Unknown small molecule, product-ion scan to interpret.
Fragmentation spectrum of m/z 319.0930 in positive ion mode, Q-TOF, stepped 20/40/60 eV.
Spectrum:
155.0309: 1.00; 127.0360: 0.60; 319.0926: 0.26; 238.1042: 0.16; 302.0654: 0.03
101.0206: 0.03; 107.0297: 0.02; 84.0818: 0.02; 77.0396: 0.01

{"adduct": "[M+H]+", "formula": "C13H16F2N2O3S", "name": "1-[4-(difluoromethyl)benzoyl]piperidine-3-sulfonamide", "smiles": "NS(=O)(=O)C1CCCN(C(=O)c2ccc(C(F)F)cc2)C1"}
